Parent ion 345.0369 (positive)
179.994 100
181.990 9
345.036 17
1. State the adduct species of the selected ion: [M+H]+
2. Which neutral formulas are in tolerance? C14H6F2N6OS (+1.3 ppm), C16H12N2O3S2 (+2.0 ppm), C13H16ClF3OS2 (+3.8 ppm); 139 CHNOPSFCl formulas within 10 ppm
3. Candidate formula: C16H12N2O3S2
4. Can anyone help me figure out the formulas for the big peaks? 179.994 C8H6NS2+
5. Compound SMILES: O=C1COc2cccc(OCc3csc(-c4cccs4)n3)c2N1
6. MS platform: Bruker timsTOF Pro 2
7. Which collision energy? 20 eV
8. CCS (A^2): 170.7
